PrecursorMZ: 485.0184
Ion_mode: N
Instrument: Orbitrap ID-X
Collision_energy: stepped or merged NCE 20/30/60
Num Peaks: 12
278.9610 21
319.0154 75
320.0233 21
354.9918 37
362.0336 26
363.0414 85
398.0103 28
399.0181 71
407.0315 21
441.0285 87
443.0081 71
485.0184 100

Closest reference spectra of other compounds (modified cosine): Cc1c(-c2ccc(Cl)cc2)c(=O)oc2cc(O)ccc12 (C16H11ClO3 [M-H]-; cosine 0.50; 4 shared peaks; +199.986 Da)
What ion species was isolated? [M-H]-
If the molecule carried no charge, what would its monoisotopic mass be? 486.0273
Candidate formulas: C22H14O11S (0.0 ppm), C14H16ClFN4O10S (-0.6 ppm), C14H17F2N4O7PS2 (+2.6 ppm), C24H16Cl2O7 (-3.4 ppm); 272 CHNOPSFCl formulas within 5 ppm
Formula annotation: C24H16Cl2O7
Ion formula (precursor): C24H15Cl2O7-
Structure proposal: CC(=O)Oc1cc2c(cc1Cl)C(c1ccccc1C(=O)O)c1cc(Cl)c(OC(C)=O)cc1O2
